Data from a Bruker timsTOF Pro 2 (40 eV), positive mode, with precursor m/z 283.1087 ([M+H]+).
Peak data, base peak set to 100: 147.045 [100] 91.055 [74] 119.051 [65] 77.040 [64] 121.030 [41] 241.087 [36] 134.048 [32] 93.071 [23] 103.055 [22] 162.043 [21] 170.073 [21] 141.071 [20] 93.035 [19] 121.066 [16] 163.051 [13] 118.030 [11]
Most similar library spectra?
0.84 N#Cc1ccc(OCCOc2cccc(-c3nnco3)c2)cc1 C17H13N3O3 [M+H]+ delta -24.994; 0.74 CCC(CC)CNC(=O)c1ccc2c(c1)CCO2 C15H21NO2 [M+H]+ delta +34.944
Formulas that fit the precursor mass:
C16H14N2O3 (+3.5 ppm), C14H16F2N2S (+4.2 ppm), C11H20F2N2S2 (-7.7 ppm), C16H17ClF2 (+9.7 ppm); 32 CHNOPSFCl formulas within 10 ppm
Formula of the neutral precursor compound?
C16H14N2O3
Annotate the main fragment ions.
134.048 C7H6N2O+, 119.051 C8H7O+, 93.071 C7H9+, 91.055 C7H7+, 77.040 C6H5+
Q: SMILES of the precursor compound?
c1(OCCOc2cccc(-c3nnco3)c2)ccccc1
